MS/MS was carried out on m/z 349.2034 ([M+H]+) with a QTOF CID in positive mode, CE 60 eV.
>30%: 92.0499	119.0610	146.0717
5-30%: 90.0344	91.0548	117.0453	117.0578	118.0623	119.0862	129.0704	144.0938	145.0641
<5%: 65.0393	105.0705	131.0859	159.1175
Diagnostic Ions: 91.0548 = benzyl/tropylium
Formula: C21H24N4O
Groups: amide; benzene ring; pyridine; pyrrolidine; pyrazole
Name: 1-[3-(3,5-dimethylphenyl)pyrrolidin-1-yl]-2-{5-methyl-1H-pyrazolo[3,4-b]pyridin-1-yl}ethan-1-one
Smiles: c12cnn(CC(=O)N3CCC(c4cc(C)cc(C)c4)C3)c1ncc(C)c2
